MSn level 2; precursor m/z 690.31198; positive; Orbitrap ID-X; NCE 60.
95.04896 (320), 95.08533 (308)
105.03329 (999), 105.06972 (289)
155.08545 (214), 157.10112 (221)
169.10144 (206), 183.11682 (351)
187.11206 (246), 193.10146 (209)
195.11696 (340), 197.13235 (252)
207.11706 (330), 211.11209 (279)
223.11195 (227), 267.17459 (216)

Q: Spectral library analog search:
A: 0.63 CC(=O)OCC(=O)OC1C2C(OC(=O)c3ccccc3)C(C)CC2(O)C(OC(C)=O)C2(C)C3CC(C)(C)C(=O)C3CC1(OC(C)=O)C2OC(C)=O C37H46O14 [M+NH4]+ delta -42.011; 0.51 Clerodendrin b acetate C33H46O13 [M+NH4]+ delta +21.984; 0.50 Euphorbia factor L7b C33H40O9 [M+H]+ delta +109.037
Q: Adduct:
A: [M+NH4]+
Q: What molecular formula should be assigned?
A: C35H44O13
Q: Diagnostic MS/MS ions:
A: 105.03329 = benzoyl
Q: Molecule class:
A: Diterpenoids
Q: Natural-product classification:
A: Terpenoids > Diterpenoids > Segetane diterpenoids
Q: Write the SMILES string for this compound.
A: CC(=O)OC1C2(O)CC(C)C(OC(=O)c3ccccc3)C2C(OC(=O)CO)C2(OC(C)=O)CC3C(=O)C(C)(C)CC3C1(C)C2OC(C)=O
Q: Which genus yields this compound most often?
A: Euphorbia
